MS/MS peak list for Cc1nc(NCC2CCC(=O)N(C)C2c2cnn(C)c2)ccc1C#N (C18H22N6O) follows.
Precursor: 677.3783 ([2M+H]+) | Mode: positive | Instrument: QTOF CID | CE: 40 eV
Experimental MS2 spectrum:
m/z | intensidade
---: | ---:
130.0664 | 11
136.0769 | 11
194.1279 | 100
206.1285 | 22
207.1341 | 20
